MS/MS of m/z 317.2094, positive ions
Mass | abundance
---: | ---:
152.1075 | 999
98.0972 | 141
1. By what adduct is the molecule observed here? [M+H]+
2. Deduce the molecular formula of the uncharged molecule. C16H24N6O
3. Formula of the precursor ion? C16H25N6O+
4. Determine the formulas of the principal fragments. 152.1075 C9H14NO+; 98.0972 C6H12N+
5. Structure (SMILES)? Cc1cc(C)n(CC2CCCCN2C(=O)CCn2ccnn2)n1
6. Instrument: Bruker timsTOF Pro 2
7. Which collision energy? 40 eV
8. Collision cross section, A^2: 168.9
